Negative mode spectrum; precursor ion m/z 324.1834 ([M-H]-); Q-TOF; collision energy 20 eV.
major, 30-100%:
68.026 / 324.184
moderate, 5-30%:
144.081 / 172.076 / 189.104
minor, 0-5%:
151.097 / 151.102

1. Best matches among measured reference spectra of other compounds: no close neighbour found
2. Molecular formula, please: C18H23N5O
3. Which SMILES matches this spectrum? O=C(NCc1ccc(C2CC2)cc1)N1CCCC(n2cncn2)C1
